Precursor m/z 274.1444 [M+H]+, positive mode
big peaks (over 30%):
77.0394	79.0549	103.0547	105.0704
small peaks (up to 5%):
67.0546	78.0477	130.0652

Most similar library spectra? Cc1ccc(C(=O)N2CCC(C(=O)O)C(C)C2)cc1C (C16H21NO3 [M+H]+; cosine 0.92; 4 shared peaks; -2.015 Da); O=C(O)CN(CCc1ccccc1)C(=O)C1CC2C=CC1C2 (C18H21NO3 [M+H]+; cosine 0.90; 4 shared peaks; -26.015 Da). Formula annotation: C16H19NO3. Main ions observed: 130.0652 C9H8N+; 105.0704 C8H9+; 103.0547 C8H7+; 79.0549 C6H7+; 77.0394 C6H5+; 67.0546 C5H7+. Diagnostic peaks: 77.0394 = phenyl. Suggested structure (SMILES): O=C(O)CN(CCc1ccccc1)C(=O)C1CC=CC1. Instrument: Bruker timsTOF Pro 2. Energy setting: 60 eV. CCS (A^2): 159.1.
